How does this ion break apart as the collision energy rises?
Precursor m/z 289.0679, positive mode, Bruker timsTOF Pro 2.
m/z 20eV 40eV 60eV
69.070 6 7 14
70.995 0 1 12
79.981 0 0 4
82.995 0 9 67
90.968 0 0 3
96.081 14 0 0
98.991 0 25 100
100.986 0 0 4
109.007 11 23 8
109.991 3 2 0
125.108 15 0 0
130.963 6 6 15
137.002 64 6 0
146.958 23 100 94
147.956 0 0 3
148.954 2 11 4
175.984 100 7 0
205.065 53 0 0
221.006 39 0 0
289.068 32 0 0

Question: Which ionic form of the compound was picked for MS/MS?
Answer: [M+H]+
Question: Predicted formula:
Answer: C11H16N2O3S2
Question: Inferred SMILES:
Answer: O=C(CNS(=O)(=O)c1cccs1)NC1CCCC1
